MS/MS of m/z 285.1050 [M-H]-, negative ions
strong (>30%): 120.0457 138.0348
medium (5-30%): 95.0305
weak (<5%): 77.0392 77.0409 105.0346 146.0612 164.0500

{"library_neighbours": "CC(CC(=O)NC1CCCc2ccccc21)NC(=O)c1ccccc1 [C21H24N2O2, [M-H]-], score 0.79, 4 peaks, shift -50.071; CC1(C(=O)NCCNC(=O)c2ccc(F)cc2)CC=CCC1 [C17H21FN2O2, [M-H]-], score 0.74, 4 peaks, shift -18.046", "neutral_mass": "286.1118", "formula": "C16H15FN2O2", "precursor_ion": "C16H14FN2O2-", "fragments": "120.0457 C7H6NO-; 95.0305 C6H4F-", "smiles": "O=C(NCCNC(=O)c1ccc(F)cc1)c1ccccc1", "instrument": "Bruker timsTOF Pro 2", "collision_energy": "40 eV", "ccs": "167.0"}
